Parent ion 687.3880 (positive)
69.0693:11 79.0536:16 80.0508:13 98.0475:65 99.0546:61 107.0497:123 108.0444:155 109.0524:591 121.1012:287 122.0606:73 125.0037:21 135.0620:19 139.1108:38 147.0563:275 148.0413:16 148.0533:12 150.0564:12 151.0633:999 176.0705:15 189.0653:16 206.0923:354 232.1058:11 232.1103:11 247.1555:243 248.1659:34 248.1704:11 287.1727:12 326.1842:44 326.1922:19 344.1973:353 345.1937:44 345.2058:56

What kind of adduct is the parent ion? [2M+H]+. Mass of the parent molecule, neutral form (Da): 343.1896. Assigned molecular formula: C19H25N3O3. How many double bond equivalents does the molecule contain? 9. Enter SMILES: Cc1nnc(COc2ccc(NC(=O)CCC3CCCCC3)cc2)o1. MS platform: Bruker timsTOF Pro 2. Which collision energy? 60 eV. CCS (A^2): 266.1.
